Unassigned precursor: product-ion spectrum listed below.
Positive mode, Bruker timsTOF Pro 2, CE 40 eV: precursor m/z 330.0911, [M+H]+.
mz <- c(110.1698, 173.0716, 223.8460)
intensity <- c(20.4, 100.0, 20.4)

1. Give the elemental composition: C16H15N3O3S
2. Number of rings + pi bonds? 11
3. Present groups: amide, benzene ring, thiophene
4. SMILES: O=C(Cn1nc(-c2cccs2)oc1=O)NCCc1ccccc1
